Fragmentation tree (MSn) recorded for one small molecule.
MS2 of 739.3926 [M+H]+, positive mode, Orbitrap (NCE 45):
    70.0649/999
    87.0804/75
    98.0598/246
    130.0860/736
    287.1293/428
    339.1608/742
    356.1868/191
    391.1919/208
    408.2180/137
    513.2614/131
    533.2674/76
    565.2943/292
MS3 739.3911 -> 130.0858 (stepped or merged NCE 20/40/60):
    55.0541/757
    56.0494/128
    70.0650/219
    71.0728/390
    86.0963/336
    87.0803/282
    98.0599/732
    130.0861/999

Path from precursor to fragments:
C40H51N8O6+ -(C34H39N7O4)-> C6H12NO2+
Formula: C40H50N8O6. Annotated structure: COC(=O)NC(C(=O)N1CCCC1c1ncc(-c2ccc(-c3ccc(-c4cnc(C5CCCN5C(=O)C(NC(=O)OC)C(C)C)[nH]4)cc3)cc2)[nH]1)C(C)C. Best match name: Daclatasvir.
